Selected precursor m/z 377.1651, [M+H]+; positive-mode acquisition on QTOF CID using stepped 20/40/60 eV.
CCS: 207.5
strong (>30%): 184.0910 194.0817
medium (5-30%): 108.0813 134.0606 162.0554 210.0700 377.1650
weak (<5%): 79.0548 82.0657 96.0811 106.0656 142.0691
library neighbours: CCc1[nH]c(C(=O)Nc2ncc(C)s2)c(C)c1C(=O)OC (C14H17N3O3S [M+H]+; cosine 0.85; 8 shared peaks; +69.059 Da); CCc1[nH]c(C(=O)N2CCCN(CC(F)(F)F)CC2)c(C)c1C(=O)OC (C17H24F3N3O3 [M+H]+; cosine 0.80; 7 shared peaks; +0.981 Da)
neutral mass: 376.1569
candidate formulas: C18H24N4O3S (+2.4 ppm), C15H23ClF2N6O (-3.1 ppm), C17H26ClF5O (-3.8 ppm), C15H20N8O4 (-7.8 ppm); 98 CHNOPSFCl formulas within 10 ppm
formula: C18H24N4O3S
precursor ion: C18H25N4O3S+
smiles: CCc1[nH]c(C(=O)Nc2ncc(C3CCNCC3)s2)c(C)c1C(=O)OC
